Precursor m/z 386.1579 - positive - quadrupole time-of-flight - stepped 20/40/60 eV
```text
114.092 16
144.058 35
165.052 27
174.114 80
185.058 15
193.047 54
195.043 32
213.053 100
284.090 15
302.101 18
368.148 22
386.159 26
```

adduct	[M+H]+
neutral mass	385.1501
formula	C19H22F3NO4
fragments	368.148 C19H21F3NO3+; 302.101 C14H15F3NO3+; 213.053 C11H8F3O+; 174.114 C8H16NO3+; 114.092 C6H12NO+
groups	carboxylic acid, amide, benzene ring, trifluoromethyl
smiles	O=C(O)CCN(C(=O)C1CC1c1cccc(C(F)(F)F)c1)C1CCOCC1
name	3-[N-(oxan-4-yl)-1-{2-[3-(trifluoromethyl)phenyl]cyclopropyl}formamido]propanoic acid
